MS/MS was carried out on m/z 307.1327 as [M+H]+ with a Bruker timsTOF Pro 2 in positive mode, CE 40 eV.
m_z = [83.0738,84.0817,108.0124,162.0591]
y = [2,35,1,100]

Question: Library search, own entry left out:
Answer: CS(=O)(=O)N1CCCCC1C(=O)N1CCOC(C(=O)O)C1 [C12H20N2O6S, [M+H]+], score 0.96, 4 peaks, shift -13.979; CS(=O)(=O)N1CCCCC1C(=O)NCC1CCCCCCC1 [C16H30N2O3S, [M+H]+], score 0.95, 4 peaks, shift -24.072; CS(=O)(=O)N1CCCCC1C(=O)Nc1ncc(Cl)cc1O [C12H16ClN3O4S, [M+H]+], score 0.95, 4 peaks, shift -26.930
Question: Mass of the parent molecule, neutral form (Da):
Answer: 306.1249
Question: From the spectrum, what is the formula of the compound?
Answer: C12H22N2O5S
Question: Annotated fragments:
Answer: 162.0591 C6H12NO2S+; 84.0817 C5H10N+
Question: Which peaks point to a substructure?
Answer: 84.0817 = tetrahydropyridinium (piperidine type)
Question: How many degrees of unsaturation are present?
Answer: 3
Question: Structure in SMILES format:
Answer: CCN(CCC(=O)O)C(=O)C1CCCCN1S(C)(=O)=O
Question: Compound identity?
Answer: 3-[N-ethyl-1-(1-methanesulfonylpiperidin-2-yl)formamido]propanoic acid
